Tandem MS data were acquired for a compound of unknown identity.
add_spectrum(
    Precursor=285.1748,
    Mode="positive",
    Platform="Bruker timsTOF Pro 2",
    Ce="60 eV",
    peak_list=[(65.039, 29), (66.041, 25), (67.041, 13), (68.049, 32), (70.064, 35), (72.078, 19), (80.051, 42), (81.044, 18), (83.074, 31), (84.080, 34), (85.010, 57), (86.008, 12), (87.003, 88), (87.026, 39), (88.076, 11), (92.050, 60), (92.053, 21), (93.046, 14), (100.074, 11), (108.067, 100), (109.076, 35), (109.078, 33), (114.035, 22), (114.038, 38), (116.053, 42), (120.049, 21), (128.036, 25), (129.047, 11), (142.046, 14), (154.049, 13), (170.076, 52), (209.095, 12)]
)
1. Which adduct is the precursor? [M+H]+
2. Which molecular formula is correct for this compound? C13H24N4OS
3. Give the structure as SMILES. CC(C)(C)c1nsc(N2CCC(NCCO)CC2)n1
